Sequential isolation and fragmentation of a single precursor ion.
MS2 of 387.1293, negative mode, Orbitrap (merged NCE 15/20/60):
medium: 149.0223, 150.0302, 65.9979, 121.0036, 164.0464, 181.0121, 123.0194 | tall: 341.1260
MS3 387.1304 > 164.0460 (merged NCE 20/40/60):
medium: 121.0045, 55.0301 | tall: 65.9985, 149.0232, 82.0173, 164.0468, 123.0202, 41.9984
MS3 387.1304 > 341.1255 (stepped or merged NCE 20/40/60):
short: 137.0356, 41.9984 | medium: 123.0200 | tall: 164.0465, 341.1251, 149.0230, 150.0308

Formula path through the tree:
C18H19N4O6- -(C11H13NO4)-> C7H6N3O2-
C18H19N4O6- -(CH2O2)-> C17H17N4O4-
Which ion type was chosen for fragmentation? [M+HCOO]-
Which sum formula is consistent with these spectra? C17H18N4O4
Which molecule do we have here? N-[(4-ETHOXYPHENYL)METHYL]-2-{3-METHYL-4-OXO-4H,5H-[1,2]OXAZOLO[5,4-D]PYRIMIDIN-5-YL}ACETAMIDE
Predicted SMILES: CCOc1ccc(CNC(=O)Cn2cnc3onc(C)c3c2=O)cc1
